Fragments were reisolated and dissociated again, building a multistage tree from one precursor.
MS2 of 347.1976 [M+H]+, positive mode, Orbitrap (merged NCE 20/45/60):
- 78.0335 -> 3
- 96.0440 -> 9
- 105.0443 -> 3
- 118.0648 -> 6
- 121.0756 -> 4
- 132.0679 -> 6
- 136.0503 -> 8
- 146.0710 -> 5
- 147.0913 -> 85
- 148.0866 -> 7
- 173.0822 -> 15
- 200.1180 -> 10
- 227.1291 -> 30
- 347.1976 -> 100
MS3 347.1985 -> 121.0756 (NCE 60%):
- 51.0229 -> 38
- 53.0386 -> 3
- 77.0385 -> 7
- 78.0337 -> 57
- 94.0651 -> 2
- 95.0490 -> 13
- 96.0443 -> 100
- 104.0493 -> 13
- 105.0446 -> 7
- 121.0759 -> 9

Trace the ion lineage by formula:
C20H23N6+ -(C13H14N4)-> C7H9N2+
{"formula": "C20H22N6", "name": "6-METHYL-3-(3-METHYLPHENYL)-5-[4-(PYRIDIN-2-YL)PIPERAZIN-1-YL]-1,2,4-TRIAZINE", "smiles": "Cc1cccc(-c2nnc(C)c(N3CCN(c4ccccn4)CC3)n2)c1"}
